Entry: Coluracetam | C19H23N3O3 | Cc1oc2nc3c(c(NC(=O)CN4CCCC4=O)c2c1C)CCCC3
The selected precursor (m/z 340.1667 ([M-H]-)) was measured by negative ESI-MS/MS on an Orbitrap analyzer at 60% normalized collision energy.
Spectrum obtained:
strong (30-100%): 215.1185 [C13H15N2O-] | medium (5-30%): 41.9981 [CNO-],84.0451 [C4H6NO-],213.0665 [C12H9N2O2-],241.0978 [C14H13N2O2-],340.1666 [C19H22N3O3-] | weak (0-5%): 187.0866 [C11H11N2O-],213.1032 [C13H13N2O-],237.1028 [C15H13N2O-]
